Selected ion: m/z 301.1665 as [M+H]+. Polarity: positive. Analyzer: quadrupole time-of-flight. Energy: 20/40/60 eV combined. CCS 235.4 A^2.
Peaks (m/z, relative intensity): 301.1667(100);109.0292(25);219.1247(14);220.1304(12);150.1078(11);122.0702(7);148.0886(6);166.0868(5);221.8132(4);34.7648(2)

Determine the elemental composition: C16H20N4O2
Identity: 1-(5-methylfuran-2-carbonyl)-4-(6-methylpyridazin-3-yl)-1,4-diazepane
Please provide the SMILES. Cc1ccc(N2CCCN(C(=O)c3ccc(C)o3)CC2)nn1
